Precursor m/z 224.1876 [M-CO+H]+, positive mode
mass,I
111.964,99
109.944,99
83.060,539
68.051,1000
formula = C12H21N5O
smiles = CCC1C(=O)NCCN1Cc1ncnn1C(C)C
instrument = Bruker timsTOF Pro 2
collision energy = 60 eV
ccs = 152.4
